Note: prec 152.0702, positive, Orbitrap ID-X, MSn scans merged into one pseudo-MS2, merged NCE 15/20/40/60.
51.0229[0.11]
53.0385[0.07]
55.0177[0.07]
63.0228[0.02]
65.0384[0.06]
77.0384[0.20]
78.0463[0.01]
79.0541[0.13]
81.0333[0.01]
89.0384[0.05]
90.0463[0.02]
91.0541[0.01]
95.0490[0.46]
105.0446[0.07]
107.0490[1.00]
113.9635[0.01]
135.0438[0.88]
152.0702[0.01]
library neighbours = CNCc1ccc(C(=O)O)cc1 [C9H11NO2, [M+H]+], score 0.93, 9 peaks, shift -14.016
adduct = [M+H]+
formula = C8H9NO2
fragments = 135.0438 C8H7O2+, 107.0490 C7H7O+, 95.0490 C6H7O+
class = Benzene and substituted derivatives / Benzoic acids and derivatives
name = 4-(Aminomethyl)benzoic acid
smiles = NCc1ccc(C(=O)O)cc1
